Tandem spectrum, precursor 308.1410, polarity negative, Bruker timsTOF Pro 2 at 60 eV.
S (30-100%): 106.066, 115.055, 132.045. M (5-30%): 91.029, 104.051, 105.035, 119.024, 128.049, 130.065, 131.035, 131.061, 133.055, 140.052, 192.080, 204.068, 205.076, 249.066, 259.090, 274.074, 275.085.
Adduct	[M-H]-
Precursor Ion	C18H18N3O2-
Fragments	249.066 C15H9N2O2-; 132.045 C8H6NO-; 130.065 C9H8N-; 115.055 C9H7-; 106.066 C7H8N-
Formula	C18H19N3O2
Smiles	NC(=O)C1c2ccccc2CCN1C(=O)c1cc[nH]c1C1CC1
